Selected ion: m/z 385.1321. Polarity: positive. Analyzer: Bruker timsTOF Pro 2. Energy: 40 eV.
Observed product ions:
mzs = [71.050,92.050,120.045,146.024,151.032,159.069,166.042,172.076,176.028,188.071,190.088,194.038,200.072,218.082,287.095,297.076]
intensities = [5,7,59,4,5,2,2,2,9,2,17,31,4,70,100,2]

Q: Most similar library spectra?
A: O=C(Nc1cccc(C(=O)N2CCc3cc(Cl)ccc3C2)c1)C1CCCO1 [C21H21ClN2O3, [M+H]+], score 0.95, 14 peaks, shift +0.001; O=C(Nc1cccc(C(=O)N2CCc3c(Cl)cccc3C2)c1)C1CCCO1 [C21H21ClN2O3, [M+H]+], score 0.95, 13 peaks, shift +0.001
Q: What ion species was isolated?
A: [M+H]+
Q: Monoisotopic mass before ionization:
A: 384.1241
Q: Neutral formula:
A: C21H21ClN2O3
Q: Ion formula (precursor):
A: C21H22ClN2O3+
Q: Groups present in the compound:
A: amide, benzene ring, aryl chloride
Q: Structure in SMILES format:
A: c1c(Cl)ccc2c1CN(C(=O)c1cccc(NC(=O)C3CCCO3)c1)CC2
